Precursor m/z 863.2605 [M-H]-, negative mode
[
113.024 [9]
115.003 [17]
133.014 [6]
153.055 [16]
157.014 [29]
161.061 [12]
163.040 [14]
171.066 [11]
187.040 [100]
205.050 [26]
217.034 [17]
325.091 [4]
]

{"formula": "C40H48O21", "fragments": "205.050 C11H9O4-; 187.040 C11H7O3-; 163.040 C9H7O3-; 161.061 C10H9O2-; 113.024 C5H5O3-", "diagnostic_ions": "163.040 = coumarate, 113.024 = hexuronic-acid or hexose ring fragment", "class": "Carboxylic acids and derivatives / Pentacarboxylic acids and derivatives", "groups": "carboxylic acid, ester, lactone, phenol, alcohol, glycoside, benzene ring", "smiles": "CC(C)CC1(C(=O)OCc2ccc(OC3OC(CO)C(O)C(O)C3O)cc2)CC(=O)OC(C(=O)O)CC(=O)OCC2OC(O1)C(OC(=O)C=Cc1ccc(O)cc1)C(O)C2O", "instrument": "Orbitrap ID-X", "collision_energy": "NCE 30%"}
